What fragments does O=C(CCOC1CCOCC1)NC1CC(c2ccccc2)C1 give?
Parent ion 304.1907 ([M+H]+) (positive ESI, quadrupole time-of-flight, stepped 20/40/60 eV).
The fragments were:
strong (>30%): 91.0548 [C7H7+] 131.0864 [C10H11+] 220.1337 [C13H18NO2+] 232.1341 [C14H18NO2+]
medium (5-30%): 115.0550 [C9H7+] 116.0627 [C9H8+] 129.0709 [C10H9+] 202.1237 [C13H16NO+] 304.1916 [C18H26NO3+]
weak (<5%): 85.0652 [C5H9O+] 90.0552 [C3H8NO2+] 102.0556 [C4H8NO2+] 103.0553 [C8H7+] 148.1129 [C10H14N+] 160.1128 [C11H14N+]
